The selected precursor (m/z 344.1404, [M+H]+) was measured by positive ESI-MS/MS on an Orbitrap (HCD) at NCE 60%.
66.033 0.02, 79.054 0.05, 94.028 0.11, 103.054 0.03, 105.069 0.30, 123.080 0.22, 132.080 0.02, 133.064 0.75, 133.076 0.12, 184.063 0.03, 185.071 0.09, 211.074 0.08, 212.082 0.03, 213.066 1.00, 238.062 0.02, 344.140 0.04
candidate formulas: C14H17N9S (+1.1 ppm), C10H22FN5O5S (+1.6 ppm), C21H17N3O2 (+3.1 ppm), C13H27ClFN3S2 (+3.6 ppm), C13H27ClNO5P (+4.6 ppm); 32 CHNOPSFCl formulas within 5 ppm
formula: C21H17N3O2
precursor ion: C21H18N3O2+
rdbe: 15
name: 3,5-dimethyl-N-[4-([1,3]oxazolo[4,5-b]pyridin-2-yl)phenyl]benzamide
smiles: Cc1cc(C)cc(C(=O)Nc2ccc(-c3nc4ncccc4o3)cc2)c1
